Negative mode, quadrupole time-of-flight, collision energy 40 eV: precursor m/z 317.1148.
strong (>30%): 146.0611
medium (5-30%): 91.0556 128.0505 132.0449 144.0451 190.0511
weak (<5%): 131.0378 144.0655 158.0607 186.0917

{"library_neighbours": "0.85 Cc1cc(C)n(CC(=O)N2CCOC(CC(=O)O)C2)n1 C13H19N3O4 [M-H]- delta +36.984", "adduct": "[M-H]-", "candidate_formulas": "C16H24ClFOS (+0.1 ppm), C16H18N2O5 (+1.6 ppm), C17H14N6O (-2.6 ppm), C15H23ClO5 (-4.2 ppm); 57 CHNOPSFCl formulas within 10 ppm", "formula": "C16H18N2O5", "fragments": "146.0611 C9H8NO-, 144.0451 C9H6NO-, 132.0449 C8H6NO-, 128.0505 C9H6N-, 91.0556 C7H7-", "groups": "carboxylic acid; amide; lactam; benzene ring; morpholine", "smiles": "O=C(O)CC1CN(C(=O)CN2Cc3ccccc3C2=O)CCO1"}
